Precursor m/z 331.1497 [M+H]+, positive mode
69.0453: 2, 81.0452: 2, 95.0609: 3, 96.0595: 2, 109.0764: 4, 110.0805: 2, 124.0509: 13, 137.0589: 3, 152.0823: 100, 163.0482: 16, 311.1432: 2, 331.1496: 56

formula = C13H17F3N6O
fragments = 163.0482 C6H6F3N2+; 152.0823 C7H10N3O+; 124.0509 C5H6N3O+; 109.0764 C6H9N2+; 95.0609 C5H7N2+
smiles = CCc1nn(C)cc1NC(=O)NCc1cc(C(F)(F)F)nn1C
name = 3-(3-ethyl-1-methyl-1H-pyrazol-4-yl)-1-{[1-methyl-3-(trifluoromethyl)-1H-pyrazol-5-yl]methyl}urea
instrument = Bruker timsTOF Pro 2
collision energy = 20/40/60 eV combined
ccs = 175.2
